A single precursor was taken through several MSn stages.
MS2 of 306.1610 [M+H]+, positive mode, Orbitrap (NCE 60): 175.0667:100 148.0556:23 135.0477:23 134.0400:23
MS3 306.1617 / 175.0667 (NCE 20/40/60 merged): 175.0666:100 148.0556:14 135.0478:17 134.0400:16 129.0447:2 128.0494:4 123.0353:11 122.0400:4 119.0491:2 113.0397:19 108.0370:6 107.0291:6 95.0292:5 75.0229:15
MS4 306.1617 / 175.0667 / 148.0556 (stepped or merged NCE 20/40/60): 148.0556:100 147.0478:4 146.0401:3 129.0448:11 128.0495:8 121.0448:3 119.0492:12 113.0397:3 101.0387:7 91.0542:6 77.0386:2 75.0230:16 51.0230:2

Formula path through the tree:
C16H21FN3O2+, minus C6H13NO2 gives C10H8FN2+, minus CHN gives C9H7FN+
Q: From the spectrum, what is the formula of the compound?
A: C16H20FN3O2
Q: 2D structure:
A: OCCC1COCCN1Cc1ccn(-c2cccc(F)c2)n1
